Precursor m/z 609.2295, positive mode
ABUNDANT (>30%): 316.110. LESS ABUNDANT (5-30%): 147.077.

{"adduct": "[2M+Na]+", "formula": "C14H19N3O2S", "precursor_ion": "C28H38N6NaO4S2+", "rdbe": "7", "instrument": "Bruker timsTOF Pro 2", "collision_energy": "40 eV", "ccs": "246.1"}
